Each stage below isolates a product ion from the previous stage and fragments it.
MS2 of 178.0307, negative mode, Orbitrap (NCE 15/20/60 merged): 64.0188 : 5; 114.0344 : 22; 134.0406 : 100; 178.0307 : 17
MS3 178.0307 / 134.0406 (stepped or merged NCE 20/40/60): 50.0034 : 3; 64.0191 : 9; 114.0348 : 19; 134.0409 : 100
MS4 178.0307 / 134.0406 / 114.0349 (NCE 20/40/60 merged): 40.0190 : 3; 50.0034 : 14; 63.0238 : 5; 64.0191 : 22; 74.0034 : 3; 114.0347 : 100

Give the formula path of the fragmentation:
C9H5FNO2-, minus CO2 gives C8H5FN-, minus FH gives C8H4N-
Question: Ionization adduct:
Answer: [M-H]-
Question: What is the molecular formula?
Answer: C9H6FNO2
Question: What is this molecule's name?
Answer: 5-Fluoroindole-2-carboxylic acid
Question: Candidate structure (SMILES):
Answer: Fc1ccc2[nH]c(C(=O)O)cc2c1
